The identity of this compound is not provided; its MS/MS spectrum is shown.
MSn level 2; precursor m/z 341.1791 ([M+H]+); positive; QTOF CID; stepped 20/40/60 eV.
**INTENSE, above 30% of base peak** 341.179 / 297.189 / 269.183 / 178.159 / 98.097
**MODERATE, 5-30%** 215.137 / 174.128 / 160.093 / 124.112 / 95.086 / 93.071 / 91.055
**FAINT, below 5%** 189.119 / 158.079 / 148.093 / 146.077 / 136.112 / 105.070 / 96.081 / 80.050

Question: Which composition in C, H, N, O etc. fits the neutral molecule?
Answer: C16H22F2N4O2
Question: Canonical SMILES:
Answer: O=C(O)c1nnn(C2CCN(CC3CC=CCC3)CC2)c1C(F)F
